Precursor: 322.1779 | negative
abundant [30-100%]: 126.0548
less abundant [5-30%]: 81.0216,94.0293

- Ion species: [M-H]-
- Enter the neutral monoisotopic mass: 323.1845
- Which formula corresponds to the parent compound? C16H25N3O4
- What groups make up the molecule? amide, methoxy, pyrimidine
- Molecular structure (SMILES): c1(=O)[nH]c(=O)c(CNC(=O)C2C(C)(C)C2(C)C)cn1CCOC
- MS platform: Bruker timsTOF Pro 2
- Which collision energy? 40 eV
